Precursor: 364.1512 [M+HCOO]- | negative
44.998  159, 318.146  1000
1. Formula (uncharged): C16H21N3O4
2. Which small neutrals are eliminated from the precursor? CH2O2 (formic acid from the adduct) to 318.146
3. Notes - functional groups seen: amide; alcohol; methoxy; furan; imidazole
4. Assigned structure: COCc1ccc(C(=O)NC2CC(Cn3ccnc3)CC2O)o1
5. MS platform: Orbitrap ID-X
6. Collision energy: NCE 15
